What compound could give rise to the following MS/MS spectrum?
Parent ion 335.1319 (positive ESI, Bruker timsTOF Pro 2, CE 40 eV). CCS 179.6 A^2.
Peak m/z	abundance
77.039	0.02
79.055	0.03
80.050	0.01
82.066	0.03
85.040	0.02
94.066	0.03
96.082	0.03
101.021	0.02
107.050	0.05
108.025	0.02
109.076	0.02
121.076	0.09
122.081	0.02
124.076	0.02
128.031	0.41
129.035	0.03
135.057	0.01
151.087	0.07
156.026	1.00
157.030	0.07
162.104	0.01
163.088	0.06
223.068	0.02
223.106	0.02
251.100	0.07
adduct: [M+H]+
formula: C16H16F2N4O2
groups: amide, pyridine, pyrrolidine
smiles: C1CC2(c3nnc(C)o3)C1CCN2C(=O)c1ccc(C(F)F)nc1
